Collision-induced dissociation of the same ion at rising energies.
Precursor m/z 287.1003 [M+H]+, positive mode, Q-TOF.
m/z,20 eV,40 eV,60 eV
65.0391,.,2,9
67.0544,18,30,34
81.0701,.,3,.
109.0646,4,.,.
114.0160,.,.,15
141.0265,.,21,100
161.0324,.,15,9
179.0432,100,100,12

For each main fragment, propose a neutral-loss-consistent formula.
179.0432 C6H6F3N2O+, 161.0324 C6H4F3N2+, 67.0544 C5H7+
Which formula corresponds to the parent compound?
C13H13F3N2O2
Inferred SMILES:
O=C(CC1C=CCC1)Nc1cc(C(F)(F)F)c[nH]c1=O
